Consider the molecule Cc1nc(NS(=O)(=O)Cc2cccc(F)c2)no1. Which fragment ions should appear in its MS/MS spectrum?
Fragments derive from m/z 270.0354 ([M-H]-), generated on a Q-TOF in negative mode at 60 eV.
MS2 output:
  63.963 151 O2S-
  77.965 33 NO2S-
  83.026 22
  89.040 183 C7H5-
  109.046 1000 C7H6F-
Collision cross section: 157.0
